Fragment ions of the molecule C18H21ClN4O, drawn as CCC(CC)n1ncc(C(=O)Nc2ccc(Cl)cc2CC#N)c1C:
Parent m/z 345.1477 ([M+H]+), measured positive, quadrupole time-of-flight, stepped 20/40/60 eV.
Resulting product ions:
# S (above 30% of base peak)
109.040 167.037 345.148
# M (5-30%)
132.069 179.119 275.070
# W (below 5%)
82.029 83.061
CCS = 185.2
